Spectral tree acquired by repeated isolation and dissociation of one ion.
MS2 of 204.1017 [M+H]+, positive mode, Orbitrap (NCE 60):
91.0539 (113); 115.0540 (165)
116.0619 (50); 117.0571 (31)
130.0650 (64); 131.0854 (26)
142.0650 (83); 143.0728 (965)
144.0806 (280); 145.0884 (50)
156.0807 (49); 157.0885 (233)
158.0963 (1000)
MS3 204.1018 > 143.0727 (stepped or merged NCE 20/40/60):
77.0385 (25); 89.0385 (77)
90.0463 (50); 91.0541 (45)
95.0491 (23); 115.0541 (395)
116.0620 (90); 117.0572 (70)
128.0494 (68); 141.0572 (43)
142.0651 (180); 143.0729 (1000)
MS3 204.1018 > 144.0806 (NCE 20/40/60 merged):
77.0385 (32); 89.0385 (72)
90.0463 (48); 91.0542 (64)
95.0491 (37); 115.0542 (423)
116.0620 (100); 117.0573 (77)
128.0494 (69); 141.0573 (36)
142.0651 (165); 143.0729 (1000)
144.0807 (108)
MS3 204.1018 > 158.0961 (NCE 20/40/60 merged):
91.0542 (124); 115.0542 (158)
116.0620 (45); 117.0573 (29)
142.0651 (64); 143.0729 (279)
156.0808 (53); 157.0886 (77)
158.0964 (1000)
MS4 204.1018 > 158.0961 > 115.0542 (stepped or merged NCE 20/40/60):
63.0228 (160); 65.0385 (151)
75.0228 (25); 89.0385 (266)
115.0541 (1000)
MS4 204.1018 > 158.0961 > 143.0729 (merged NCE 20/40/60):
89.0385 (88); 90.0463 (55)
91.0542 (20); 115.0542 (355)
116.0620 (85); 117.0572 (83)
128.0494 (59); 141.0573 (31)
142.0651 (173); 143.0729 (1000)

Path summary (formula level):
C12H14NO2+ -(C2H5O2)-> C10H9N+
C12H14NO2+ -(C2H4O2)-> C10H10N+
C12H14NO2+ -(CH2O2)-> C11H12N+ -(C2H5N)-> C9H7+
C12H14NO2+ -(CH2O2)-> C11H12N+ -(CH3)-> C10H9N+
Which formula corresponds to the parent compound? C12H13NO2
Which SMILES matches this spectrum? Cc1ccc2[nH]c(C)c(CC(=O)O)c2c1
